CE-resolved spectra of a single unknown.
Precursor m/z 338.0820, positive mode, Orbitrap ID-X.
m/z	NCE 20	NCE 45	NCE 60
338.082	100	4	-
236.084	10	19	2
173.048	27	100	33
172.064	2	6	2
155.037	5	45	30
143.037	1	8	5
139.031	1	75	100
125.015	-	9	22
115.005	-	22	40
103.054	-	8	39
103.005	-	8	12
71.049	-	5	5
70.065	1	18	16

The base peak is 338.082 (C16H18Cl2N3O+) when the collision energy is low and 139.031 (C8H8Cl+) when it is high.
{"adduct": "[M+H]+", "fragments": "236.084 C13H15ClNO+; 155.037 C7H8ClN2+; 139.031 C8H8Cl+; 125.015 C7H6Cl+; 115.005 C4H4ClN2+; 103.054 C8H7+; 103.005 C3H4ClN2+; 70.065 C4H8N+", "formula": "C16H17Cl2N3O", "smiles": "O=C(CCc1cccc(Cl)c1)N1CC(Cn2cc(Cl)cn2)C1", "name": "1-{3-[(4-chloro-1H-pyrazol-1-yl)methyl]azetidin-1-yl}-3-(3-chlorophenyl)propan-1-one"}
